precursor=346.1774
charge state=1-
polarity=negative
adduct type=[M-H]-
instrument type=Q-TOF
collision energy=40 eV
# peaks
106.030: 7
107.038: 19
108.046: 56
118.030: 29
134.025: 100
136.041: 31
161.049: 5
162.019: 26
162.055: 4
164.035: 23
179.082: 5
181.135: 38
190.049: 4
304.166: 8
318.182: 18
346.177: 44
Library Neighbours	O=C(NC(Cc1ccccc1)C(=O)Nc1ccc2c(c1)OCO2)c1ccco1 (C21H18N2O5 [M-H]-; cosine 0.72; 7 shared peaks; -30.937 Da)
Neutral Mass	347.1845
Formula	C18H25N3O4
Fragments	181.135 C10H17N2O-; 136.041 C7H6NO2-; 134.025 C7H4NO2-; 118.030 C7H4NO-; 108.046 C6H6NO-
Smiles	CC(C(=O)Nc1ccc2c(c1)OCO2)N1CCCCCNC(=O)CC1
